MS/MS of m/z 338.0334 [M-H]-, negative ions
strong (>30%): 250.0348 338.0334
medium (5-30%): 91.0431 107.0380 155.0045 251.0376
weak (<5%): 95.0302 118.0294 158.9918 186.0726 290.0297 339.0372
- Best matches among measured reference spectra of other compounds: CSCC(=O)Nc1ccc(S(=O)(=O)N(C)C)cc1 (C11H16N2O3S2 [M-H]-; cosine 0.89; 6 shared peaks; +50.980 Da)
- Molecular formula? C15H14FNO3S2
- Resolved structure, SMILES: C(SC)C(=O)Nc1ccc(S(=O)(=O)c2ccc(F)cc2)cc1
- Which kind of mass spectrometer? Bruker timsTOF Pro 2
- Collision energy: stepped 20/40/60 eV
- Collision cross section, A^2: 179.2
